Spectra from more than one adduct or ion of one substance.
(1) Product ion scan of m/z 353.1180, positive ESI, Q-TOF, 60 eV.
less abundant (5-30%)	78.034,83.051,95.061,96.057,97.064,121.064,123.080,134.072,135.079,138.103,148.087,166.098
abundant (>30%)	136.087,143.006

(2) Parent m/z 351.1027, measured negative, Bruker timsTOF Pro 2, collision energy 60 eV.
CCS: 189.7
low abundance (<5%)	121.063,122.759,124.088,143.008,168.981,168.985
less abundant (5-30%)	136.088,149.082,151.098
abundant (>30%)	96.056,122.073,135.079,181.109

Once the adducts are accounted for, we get 352.1107 from 353.1180 as [M+H]+, 352.1100 from 351.1027 as [M-H]-.
{"formula": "C16H18ClFN4O2", "fragments": "from the [M+H]+ precursor, 148.087 C8H10N3+, 143.006 C7H5ClF+, 136.087 C7H10N3+, 134.072 C7H8N3+, 78.034 C5H4N+", "smiles": "N(CC1CCOC1c1nnc(C)[nH]1)C(=O)Cc1ccc(F)cc1Cl"}
